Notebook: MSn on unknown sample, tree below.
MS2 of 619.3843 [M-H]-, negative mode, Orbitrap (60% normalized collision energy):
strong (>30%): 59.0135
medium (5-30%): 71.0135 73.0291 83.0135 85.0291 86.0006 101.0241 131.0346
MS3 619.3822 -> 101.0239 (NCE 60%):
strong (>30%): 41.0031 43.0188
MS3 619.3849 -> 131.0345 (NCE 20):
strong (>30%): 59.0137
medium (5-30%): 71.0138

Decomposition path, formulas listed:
C35H55O9- -(C31H50O6)-> C4H5O3-
C35H55O9- -(C30H48O5)-> C5H7O4-
Formula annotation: C35H56O9
Which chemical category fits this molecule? Lipids and lipid-like molecules > Steroids and steroid derivatives > Steroidal glycosides
What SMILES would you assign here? CC(=CCCC(C)C1CC(O)C2(C)C3CCC4C(C)(C)C(OC5OCC(O)C(O)C5O)CCC45CC35CC(O)C12C)C(=O)O
